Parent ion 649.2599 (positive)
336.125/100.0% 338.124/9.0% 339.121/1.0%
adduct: [2M+Na]+
formula: C15H23NO4S
precursor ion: C30H46N2NaO8S2+
fragments: 336.125 C15H23NNaO4S+
instrument: Bruker timsTOF Pro 2
collision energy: stepped 20/40/60 eV
ccs: 253.0
